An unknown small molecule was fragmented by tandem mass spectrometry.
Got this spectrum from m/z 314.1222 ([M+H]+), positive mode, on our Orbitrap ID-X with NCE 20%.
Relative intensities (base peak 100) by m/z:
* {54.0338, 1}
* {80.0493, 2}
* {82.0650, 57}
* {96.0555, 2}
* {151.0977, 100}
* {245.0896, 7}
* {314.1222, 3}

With [M+H]+ as the ion type, we get M = 314.1222 - 1.0073 = 313.1149.
Mass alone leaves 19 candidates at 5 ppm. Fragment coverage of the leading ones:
C13H14F3N5O -0.4 ppm, 100%
C11H19N7S2 +1.9 ppm, 100%
C16H13F2N5 +3.3 ppm, 100%
Tie-break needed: C13H14F3N5O = C11H19N7S2 on fragment coverage. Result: C13H14F3N5O (-0.4 ppm, RDBE 8).
The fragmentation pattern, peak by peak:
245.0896 C11H12F3N2O+, loss of C2H3N3
151.0977 C7H11N4+, loss of C6H4F3NO
82.0650 C5H8N+, loss of C8H7F3N4O
Assigned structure FC(F)(F)c1cc(OC2CN(CCn3nccn3)C2)ccn1; molecular formula C13H14F3N5O.
